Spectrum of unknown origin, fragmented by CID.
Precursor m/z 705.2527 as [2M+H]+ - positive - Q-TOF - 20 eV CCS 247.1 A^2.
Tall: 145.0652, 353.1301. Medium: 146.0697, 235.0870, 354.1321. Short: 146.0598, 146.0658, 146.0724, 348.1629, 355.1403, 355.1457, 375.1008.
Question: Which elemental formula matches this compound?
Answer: C20H17FN2O3
Question: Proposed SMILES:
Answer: CC(NC(=O)C1CC(=O)Nc2cc(F)ccc21)c1cc2ccccc2o1
